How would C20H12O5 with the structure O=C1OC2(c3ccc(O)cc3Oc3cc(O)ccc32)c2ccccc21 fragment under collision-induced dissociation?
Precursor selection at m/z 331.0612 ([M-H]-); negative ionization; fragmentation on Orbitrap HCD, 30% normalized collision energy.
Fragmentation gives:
(243.0806 6) = C18H11O-
(259.0756 6) = C18H11O2-
(285.0549 5) = C19H9O3-
(286.0625 100) = C19H10O3-
(287.0703 66) = C19H11O3-
(331.0601 8) = C20H11O5-
